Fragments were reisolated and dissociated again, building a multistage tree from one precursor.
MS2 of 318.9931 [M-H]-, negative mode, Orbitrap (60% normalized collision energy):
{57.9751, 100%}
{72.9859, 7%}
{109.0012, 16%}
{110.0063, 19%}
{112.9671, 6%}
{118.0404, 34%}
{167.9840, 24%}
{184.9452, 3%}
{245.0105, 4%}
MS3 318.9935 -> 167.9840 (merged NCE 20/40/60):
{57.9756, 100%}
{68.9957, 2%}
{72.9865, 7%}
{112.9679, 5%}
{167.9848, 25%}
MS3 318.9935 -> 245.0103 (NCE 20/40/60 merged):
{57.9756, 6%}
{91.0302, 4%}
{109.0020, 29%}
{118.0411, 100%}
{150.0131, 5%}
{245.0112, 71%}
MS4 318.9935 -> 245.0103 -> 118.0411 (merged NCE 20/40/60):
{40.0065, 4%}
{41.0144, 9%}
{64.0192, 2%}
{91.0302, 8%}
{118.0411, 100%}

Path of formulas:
C10H6F3N4OS2- -(C7H5NOS)-> C3HF3N3S-
Formula: C10H7F3N4OS2
Smiles: O=C(CSc1ccccn1)Nc1nnc(C(F)(F)F)s1
Name: 2-(2-pyridinylsulfanyl)-N-[5-(trifluoromethyl)-1,3,4-thiadiazol-2-yl]acetamide
